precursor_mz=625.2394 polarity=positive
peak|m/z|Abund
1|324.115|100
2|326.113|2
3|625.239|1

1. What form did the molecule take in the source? [2M+Na]+
2. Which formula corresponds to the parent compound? C16H19N3OS
3. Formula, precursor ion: C32H38N6NaO2S2+
4. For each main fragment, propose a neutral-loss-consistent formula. 324.115 C16H19N3NaOS+
5. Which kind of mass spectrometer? Bruker timsTOF Pro 2
6. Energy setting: 20/40/60 eV combined
7. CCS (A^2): 247.1
